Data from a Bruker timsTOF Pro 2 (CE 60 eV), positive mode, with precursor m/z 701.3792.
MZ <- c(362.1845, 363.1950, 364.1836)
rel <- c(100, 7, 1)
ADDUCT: [2M+Na]+
NEUTRAL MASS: 339.1947
FORMULA: C20H25N3O2
PRECURSOR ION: C40H50N6NaO4+
FRAGMENTS: 362.1845 C20H25N3NaO2+
